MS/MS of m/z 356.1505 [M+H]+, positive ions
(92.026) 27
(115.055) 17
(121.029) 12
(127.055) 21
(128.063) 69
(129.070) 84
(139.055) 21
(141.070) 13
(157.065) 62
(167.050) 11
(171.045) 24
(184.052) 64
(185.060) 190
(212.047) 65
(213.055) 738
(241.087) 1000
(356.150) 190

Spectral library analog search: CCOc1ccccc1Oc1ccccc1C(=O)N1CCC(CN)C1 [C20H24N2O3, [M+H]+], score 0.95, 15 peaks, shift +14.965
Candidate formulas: C20H21NO5 (+3.5 ppm), C14H22N5O4P (+6.4 ppm), C13H18FN7O4 (+7.9 ppm); 60 CHNOPSFCl formulas within 10 ppm
What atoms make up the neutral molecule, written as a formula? C20H21NO5
In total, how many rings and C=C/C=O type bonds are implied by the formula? 11
Q: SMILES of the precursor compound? CCOc1ccccc1Oc1ccccc1C(=O)N1CCC(C(=O)O)C1
Compound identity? 1-[2-(2-ethoxyphenoxy)benzoyl]pyrrolidine-3-carboxylic acid
Which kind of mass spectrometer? Bruker timsTOF Pro 2
Energy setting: 20/40/60 eV combined
CCS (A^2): 182.2
